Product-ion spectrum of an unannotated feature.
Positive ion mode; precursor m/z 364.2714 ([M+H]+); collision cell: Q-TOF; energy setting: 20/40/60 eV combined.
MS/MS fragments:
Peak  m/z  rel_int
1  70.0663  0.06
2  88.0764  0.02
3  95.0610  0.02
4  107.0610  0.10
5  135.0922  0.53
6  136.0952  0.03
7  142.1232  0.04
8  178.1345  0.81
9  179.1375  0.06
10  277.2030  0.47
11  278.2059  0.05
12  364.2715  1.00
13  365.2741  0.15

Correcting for [M+H]+, the parent compound comes out at 364.2714 - 1.0073 = 363.2641 Da.
10 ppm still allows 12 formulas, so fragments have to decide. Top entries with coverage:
C19H33N5O2 +1.9 ppm, 91%
C17H32F3N5 +8.7 ppm, 30%
C24H33N3 -9.2 ppm, 67%
C24H33N3 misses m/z 277.2030; C19H33N5O2 gets it as C15H25N4O+.
C19H33N5O2 (+1.9 ppm, RDBE 6) gives the best fit to the product ions.
Explained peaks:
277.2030 C15H25N4O+, loss of morpholine (C4H9NO)
178.1345 C10H16N3+, loss of C9H18N2O2
142.1232 C8H16NO+, loss of C11H18N4O
135.0922 C8H11N2+, loss of C11H23N3O2
107.0610 C6H7N2+, loss of C13H27N3O2
70.0663 C4H8N+, loss of C15H26N4O2
Compound: Cn1cc(C2CCN(CC(=O)NCC(C)(C)N3CCOCC3)CC2)cn1; Formula: C19H33N5O2
